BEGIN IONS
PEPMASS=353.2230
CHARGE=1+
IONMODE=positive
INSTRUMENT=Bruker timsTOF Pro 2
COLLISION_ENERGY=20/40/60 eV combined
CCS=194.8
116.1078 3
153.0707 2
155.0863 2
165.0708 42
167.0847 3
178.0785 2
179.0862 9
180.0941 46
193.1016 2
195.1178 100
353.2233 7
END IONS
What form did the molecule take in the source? [M+H]+
What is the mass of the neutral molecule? 352.2151
What's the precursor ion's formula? C22H29N2O2+
Main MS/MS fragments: 195.1178 C15H15+, 180.0941 C14H12+, 179.0862 C14H11+
Assignment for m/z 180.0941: C14H12+
Proposed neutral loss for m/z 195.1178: C7H14N2O2
Which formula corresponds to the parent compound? C22H28N2O2
Anyone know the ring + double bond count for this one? 10
What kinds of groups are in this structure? alcohol; urea; benzene ring; piperidine
Any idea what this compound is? N-[bis(3-methylphenyl)methyl]-4-(hydroxymethyl)piperidine-1-carboxamide
What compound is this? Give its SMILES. Cc1cccc(C(NC(=O)N2CCC(CO)CC2)c2cccc(C)c2)c1
